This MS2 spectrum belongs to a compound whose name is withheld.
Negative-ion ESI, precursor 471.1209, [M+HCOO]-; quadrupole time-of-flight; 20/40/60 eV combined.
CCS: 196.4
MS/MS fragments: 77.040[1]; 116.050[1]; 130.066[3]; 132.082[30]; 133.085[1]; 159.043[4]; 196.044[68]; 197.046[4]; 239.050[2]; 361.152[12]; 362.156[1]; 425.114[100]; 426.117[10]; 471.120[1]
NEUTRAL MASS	426.1225
PRECURSOR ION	C21H22F3N2O5S-
FRAGMENTS	425.114 C20H20F3N2O3S-; 361.152 C20H20F3N2O-; 196.044 C9H10NO2S-; 159.043 C8H6F3-; 132.082 C9H10N-
NEUTRAL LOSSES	CH2O2 (formic acid from the adduct) to 425.114
FORMULA	C20H21F3N2O3S
RDBE	10
GROUPS	urea, benzene ring, trifluoromethyl
SMILES	CC(Cc1ccc(C(F)(F)F)cc1)NC(=O)N1CCS(=O)(=O)c2ccccc2C1
